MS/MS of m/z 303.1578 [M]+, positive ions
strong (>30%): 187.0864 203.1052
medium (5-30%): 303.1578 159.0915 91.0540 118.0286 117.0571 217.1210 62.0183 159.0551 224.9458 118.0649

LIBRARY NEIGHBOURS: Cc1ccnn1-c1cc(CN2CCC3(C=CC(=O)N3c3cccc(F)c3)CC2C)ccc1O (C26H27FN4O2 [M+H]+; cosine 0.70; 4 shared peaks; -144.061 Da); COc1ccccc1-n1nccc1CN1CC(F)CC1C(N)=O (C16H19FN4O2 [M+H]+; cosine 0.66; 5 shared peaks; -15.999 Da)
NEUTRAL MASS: 303.1583
FORMULA: C16H21N3O3
FRAGMENTS: 203.1052 C11H13N3O+; 187.0864 C11H11N2O+; 159.0915 C10H11N2+; 118.0286 C7H4NO+; 117.0571 C8H7N+
RDBE: 8
GROUPS: ester, amide, methoxy, aniline nitrogen, benzene ring
SMILES: COC(=O)CCCNC(=O)c1ccc(N2CCC(C)=N2)cc1
INSTRUMENT: Orbitrap ID-X
COLLISION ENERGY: merged NCE 20/30/60
